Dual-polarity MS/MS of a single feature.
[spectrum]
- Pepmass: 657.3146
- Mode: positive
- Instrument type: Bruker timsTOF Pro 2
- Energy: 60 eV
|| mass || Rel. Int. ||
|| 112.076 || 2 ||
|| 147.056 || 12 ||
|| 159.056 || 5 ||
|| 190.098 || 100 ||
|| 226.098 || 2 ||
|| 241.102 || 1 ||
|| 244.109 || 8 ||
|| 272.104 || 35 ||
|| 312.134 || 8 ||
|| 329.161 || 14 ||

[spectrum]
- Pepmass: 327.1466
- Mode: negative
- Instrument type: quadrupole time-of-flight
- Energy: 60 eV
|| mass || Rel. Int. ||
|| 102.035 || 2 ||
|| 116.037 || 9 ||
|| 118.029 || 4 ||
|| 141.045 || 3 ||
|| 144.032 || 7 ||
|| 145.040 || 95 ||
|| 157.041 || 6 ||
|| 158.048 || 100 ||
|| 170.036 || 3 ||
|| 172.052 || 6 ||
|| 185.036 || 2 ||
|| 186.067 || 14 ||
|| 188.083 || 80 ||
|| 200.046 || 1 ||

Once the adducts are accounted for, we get 328.1537 from 657.3146 as [2M+H]+, 328.1539 from 327.1466 as [M-H]-.
{"formula": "C17H20N4O3", "fragments": "from the [2M+H]+ precursor, 329.161 C17H21N4O3+; 312.134 C17H18N3O3+; 272.104 C14H14N3O3+; 190.098 C10H12N3O+; 147.056 C8H7N2O+", "name": "1-ethyl-N-methyl-5-oxo-N-[(4-oxo-3,4-dihydroquinazolin-2-yl)methyl]pyrrolidine-3-carboxamide", "smiles": "CCN1CC(C(=O)N(C)Cc2nc3ccccc3c(=O)[nH]2)CC1=O"}
